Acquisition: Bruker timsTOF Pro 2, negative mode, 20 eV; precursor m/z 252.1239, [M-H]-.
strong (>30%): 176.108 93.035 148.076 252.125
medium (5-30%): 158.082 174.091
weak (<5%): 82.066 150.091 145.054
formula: C13H19NO4
smiles: COCC1(C(=O)O)CCCN1C(=O)C=C1CCC1
name: 1-(2-cyclobutylideneacetyl)-2-(methoxymethyl)pyrrolidine-2-carboxylic acid
